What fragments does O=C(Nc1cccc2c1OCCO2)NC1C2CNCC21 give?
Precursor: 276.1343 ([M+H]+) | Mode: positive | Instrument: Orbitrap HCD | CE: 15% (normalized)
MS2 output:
m/z (Th)    abundance % annotation
70.0651     100         C4H8N+
82.0651     10          C5H8N+
99.0916     47          C5H11N2+
125.0709    10          C6H9N2O+
152.0707    2           C8H10NO2+
164.0706    7           C9H10NO2+
205.0609    2           C10H9N2O3+
247.1079    38          C13H15N2O3+
276.1346    4           C14H18N3O3+
